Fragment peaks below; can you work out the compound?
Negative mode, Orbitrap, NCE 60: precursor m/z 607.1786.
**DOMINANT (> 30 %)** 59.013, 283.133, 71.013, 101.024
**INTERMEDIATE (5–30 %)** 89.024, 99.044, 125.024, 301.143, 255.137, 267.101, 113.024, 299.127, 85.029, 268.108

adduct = [M+Cl]-
diagnostic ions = 113.024 = hexuronic-acid or hexose ring fragment, 59.013 = acetate or sugar cross-ring ion
formula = C26H36O14
rdbe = 9
class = Lipids and lipid-like molecules > Prenol lipids
np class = Terpenoids / Triterpenoids / Quassinoids
groups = lactone; alcohol; glycoside
smiles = C=C1C(O)C2(O)OCC34C(CC5C(C)=CC(OC6OC(CO)C(O)C(O)C6O)C(O)C5(C)C23)OC(=O)C(O)C14O
name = Eurycomanol 2-O-
main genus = Eurycoma
